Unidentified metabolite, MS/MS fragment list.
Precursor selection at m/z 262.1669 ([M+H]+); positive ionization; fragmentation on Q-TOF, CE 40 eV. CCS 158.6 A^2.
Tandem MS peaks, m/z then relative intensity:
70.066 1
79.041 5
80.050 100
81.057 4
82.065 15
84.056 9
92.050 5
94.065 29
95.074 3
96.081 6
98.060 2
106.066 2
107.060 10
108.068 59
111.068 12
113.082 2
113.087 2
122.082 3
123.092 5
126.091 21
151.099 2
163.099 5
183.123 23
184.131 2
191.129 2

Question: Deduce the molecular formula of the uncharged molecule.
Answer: C13H19N5O
Question: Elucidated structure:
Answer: c1cc(CN2CC(OC)C(c3cn(C)nn3)C2)c[nH]1
